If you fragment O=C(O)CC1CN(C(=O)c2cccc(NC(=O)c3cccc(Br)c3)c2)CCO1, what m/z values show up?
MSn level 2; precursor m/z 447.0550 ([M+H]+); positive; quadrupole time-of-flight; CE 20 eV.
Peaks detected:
>30%:
447.0560 [C20H20BrN2O5+], 301.9818 [C14H9BrNO2+]
5-30%:
429.0438 [C20H18BrN2O4+], 128.0710 [C6H10NO2+]
<5%:
387.0327 [C18H16BrN2O3+]
